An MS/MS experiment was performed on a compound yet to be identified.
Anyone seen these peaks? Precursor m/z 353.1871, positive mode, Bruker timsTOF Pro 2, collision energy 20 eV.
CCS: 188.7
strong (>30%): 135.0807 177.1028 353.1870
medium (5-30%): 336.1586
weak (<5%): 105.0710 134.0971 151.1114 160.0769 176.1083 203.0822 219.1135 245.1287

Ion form [M+H]+; neutral M computed as 353.1871 - 1.0073 = 352.1798.
Candidates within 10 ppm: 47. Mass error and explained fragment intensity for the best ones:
C14H24N8OS +1.3 ppm, 100%
C21H24N2O3 +3.2 ppm, 100%
C16H25ClN6O +5.6 ppm, 100%
C15H25N6O2P +6.1 ppm, 100%
Rather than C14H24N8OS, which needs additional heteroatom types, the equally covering C21H24N2O3 is selected (+3.2 ppm, RDBE 11).
Interpretation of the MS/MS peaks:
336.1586 C21H22NO3+, loss of ammonia (H3N)
203.0822 C11H11N2O2+, loss of C10H14O
177.1028 C10H13N2O+, loss of C11H12O2
135.0807 C9H11O+, loss of C12H14N2O2
134.0971 C9H12N+, loss of C12H13NO3
Fragment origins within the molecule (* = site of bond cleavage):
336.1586 *C(=O)c1cccc2c1CCCN2C(=O)CC(C)c1ccc(OC)cc1
203.0822 *C(=O)N1CCCc2c(C(N)=O)cccc21
177.1028 *N1CCCc2c(C(N)=O)cccc21
135.0807 *C(C)c1ccc(OC)cc1
Confirmed: COc1ccc(C(C)CC(=O)N2CCCc3c(C(N)=O)cccc32)cc1 (C21H24N2O3).
